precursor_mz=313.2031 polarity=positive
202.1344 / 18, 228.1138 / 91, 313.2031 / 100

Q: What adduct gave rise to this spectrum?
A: [M+H]+
Q: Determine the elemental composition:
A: C18H24N4O
Q: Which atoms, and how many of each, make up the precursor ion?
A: C18H25N4O+
Q: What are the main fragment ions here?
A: 228.1138 C13H14N3O+, 202.1344 C12H16N3+
Q: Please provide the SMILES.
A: O=C(NCC1CCC1)N1CCC(c2nc3ccccc3[nH]2)CC1
Q: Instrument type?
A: Bruker timsTOF Pro 2
Q: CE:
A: 20 eV
Q: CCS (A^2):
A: 177.2
